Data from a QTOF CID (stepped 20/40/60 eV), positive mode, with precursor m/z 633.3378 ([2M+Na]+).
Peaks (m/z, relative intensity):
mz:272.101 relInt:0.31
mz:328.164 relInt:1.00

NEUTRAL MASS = 305.1739
PRECURSOR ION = C32H46N6NaO6+
FRAGMENTS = 328.164 C16H23N3NaO3+, 272.101 C12H15N3NaO3+
FORMULA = C16H23N3O3
RDBE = 7
GROUPS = amide, lactam, pyridine, piperazine
SMILES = N1(C(=O)c2ccc(OC(C)(C)C)cn2)CC(=O)N(C)CC1C
